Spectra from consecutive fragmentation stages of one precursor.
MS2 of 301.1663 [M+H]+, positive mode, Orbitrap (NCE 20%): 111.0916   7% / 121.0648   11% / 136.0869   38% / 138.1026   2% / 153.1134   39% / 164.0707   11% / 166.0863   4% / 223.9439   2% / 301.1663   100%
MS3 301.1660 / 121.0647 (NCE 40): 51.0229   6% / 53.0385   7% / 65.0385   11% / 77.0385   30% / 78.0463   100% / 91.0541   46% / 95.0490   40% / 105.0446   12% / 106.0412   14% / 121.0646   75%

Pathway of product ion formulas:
C16H21N4O2+, minus C8H12N4O gives C8H9O+
{"formula": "C16H20N4O2", "name": "N'-[(1-ethyl-5-methyl-1H-pyrazol-4-yl)methylene]-2-(4-methoxyphenyl)acetohydrazide", "smiles": "CCn1ncc(C=NNC(=O)Cc2ccc(OC)cc2)c1C"}
